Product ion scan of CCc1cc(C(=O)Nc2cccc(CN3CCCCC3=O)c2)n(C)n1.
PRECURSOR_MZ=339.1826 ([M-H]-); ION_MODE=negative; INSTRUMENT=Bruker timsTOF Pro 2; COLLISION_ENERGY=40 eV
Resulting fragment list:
# >30%
109.078 185.108 339.182
# 5-30%
132.045 157.078 229.099
# <5%
83.051 147.057 173.036
CCS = 194.2
